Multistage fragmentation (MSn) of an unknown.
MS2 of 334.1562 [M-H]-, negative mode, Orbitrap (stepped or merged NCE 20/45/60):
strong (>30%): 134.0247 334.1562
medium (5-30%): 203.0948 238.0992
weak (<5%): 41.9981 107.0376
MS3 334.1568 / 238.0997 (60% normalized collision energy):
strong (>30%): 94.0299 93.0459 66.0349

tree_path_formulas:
C20H20N3O2-, minus C6H8O gives C14H12N3O-
Formula: C20H21N3O2
Smiles: C1CCCC1C(=O)Nc1cccc(OCc2cn3ccccc3n2)c1
